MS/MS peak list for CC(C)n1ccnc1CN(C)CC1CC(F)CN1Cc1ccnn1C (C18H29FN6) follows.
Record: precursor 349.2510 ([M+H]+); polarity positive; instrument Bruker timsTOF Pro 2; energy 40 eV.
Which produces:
**Major** 95.061 123.093 81.046
**Moderate** 196.125 152.119
**Minor** 182.109 102.072 143.099
Collision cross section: 179.0
